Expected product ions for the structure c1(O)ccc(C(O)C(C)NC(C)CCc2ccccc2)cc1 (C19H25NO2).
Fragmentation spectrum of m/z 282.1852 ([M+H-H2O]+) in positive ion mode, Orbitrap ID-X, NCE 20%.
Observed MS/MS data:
91.0543   24; 133.0650   5; 135.0806   6; 150.0917   85; 178.1234   9; 282.1862   100
